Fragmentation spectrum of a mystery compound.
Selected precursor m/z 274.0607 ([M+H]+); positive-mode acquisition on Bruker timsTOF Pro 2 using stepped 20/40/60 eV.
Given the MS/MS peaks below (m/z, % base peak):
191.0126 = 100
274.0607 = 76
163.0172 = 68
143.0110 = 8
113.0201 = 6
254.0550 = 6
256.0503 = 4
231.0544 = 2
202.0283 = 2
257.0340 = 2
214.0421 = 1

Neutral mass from [M+H]+: 274.0607 - 1.0073 = 273.0534 Da.
10 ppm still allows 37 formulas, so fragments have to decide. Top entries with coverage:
C6H13F2N5OS2 +1.7 ppm, 97%
C7H13ClFN3O5 +2.4 ppm, 100%
C11H7F4N3O +3.3 ppm, 99%
Fragment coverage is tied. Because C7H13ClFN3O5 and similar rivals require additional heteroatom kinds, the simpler C11H7F4N3O is chosen (+3.3 ppm; RDBE 8).
Going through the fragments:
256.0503 C11H6F4N3+, loss of water (H2O)
254.0550 C11H7F3N3O+, loss of hydrogen fluoride (FH)
191.0126 C8H3F4O+, loss of C3H5N3
163.0172 C7H3F4+, loss of C4H5N3O
Fragment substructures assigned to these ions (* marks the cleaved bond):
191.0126 *C(=O)c1cccc(C(F)(F)F)c1F
163.0172 *c1cccc(C(F)(F)F)c1F
The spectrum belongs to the C11H7F4N3O compound O=C(Nc1cn[nH]c1)c1cccc(C(F)(F)F)c1F.
